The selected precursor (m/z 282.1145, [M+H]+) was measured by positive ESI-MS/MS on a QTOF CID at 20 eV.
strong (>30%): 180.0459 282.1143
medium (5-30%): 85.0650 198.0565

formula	C14H16FNO4
groups	ester, amide, benzene ring, aryl fluoride
smiles	O=C(C)Nc1ccc(F)c(C(=O)OCC2(C)COC2)c1
